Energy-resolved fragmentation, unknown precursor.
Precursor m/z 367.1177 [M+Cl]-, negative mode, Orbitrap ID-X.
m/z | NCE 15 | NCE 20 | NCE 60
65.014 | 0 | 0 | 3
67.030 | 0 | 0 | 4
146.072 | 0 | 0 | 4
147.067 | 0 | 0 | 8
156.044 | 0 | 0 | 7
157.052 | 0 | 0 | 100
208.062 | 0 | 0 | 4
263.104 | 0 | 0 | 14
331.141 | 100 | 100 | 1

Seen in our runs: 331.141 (C17H15N8-) tops the low-energy scan, 157.052 (C8H5N4-) tops the high-energy scan.
Question: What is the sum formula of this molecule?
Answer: C17H16N8
Question: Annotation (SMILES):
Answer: c1cc(Nc2cc(C3CC3)[nH]n2)nc(Nc2ccc3nc[nH]c3c2)n1
Question: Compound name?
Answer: 2-N-(1H-benzimidazol-5-yl)-4-N-(3-cyclopropyl-1H-pyrazol-5-yl)pyrimidine-2,4-diamine
